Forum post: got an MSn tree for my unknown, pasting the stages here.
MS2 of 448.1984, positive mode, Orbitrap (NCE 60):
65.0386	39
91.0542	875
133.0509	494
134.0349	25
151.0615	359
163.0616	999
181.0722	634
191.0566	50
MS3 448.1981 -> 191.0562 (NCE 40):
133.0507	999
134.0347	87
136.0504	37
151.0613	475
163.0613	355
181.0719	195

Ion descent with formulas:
C24H26N5O4+ -(C16H19NO2)-> C8H7N4O2+
Adduct: [M+H]+
Formula: C24H25N5O4
Smiles: COc1cccc(C(O)CN(Cc2ccccc2)C(=O)Cn2cnc3c(cnn3C)c2=O)c1
